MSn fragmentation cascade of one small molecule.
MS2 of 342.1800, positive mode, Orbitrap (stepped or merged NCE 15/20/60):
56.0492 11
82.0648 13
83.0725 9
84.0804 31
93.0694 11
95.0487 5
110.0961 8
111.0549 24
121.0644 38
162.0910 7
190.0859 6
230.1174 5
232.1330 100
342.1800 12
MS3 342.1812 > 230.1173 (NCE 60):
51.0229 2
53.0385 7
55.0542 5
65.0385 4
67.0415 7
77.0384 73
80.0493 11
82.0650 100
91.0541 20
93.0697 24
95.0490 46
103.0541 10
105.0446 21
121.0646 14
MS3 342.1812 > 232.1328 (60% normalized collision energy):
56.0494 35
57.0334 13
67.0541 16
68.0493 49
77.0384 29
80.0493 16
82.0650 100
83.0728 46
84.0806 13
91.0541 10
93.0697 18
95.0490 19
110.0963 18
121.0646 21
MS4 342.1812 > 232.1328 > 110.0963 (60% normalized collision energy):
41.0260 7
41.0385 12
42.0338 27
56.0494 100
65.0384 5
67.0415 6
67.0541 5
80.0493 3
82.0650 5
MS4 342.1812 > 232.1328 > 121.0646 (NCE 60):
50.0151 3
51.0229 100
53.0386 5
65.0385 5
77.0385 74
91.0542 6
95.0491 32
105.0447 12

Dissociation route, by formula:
C19H24N3O3+ -(C5H8N2O)-> C14H16NO2+
C19H24N3O3+ -(C5H6N2O)-> C14H18NO2+ -(C7H6O2)-> C7H12N+
C19H24N3O3+ -(C5H6N2O)-> C14H18NO2+ -(C6H9NO)-> C8H9O+
1. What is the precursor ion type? [M+H]+
2. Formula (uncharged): C19H23N3O3
3. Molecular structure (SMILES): Cc1cnc(OC2CCN(C(=O)C(C)Oc3ccccc3)CC2)nc1
